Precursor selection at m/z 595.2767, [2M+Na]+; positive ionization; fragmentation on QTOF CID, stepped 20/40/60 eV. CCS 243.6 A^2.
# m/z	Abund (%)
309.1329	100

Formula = C15H18N4O2
Precursor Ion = C30H36N8NaO4+
Fragments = 309.1329 C15H18N4NaO2+
